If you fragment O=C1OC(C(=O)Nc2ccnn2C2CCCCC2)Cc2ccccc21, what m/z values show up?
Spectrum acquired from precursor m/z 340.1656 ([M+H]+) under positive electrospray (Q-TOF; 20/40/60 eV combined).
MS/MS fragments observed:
340.1662: 31 "C19H22N3O3+"
258.0881: 100 "C13H12N3O3+"
240.0773: 86 "C13H10N3O2+"
212.0823: 41 "C12H10N3O+"
198.0667: 12 "C11H8N3O+"
157.0293: 10 "C10H5O2+"
147.0448: 9 "C9H7O2+"
145.0526: 9 "C9H7NO+"
144.0455: 14 "C9H6NO+"
131.0499: 12 "C9H7O+"
128.0500: 7 "C9H6N+"
119.0499: 28 "C8H7O+"
116.0504: 10 "C8H6N+"
110.0358: 12 "C4H4N3O+"
91.0549: 13 "C7H7+"
84.0560: 8 "C3H6N3+"
CCS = 179.6
